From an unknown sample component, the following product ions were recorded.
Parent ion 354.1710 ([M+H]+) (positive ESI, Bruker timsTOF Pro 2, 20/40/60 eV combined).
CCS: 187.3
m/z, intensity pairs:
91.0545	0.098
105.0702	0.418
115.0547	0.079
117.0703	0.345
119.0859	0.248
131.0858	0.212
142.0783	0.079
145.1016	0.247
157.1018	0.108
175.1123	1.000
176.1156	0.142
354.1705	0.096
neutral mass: 353.1627
formula: C21H23NO4
rdbe: 11
groups: carboxylic acid; amide; benzene ring
smiles: Cc1ccc(C2(C(=O)Nc3cccc(CC(=O)O)c3)CCOCC2)cc1
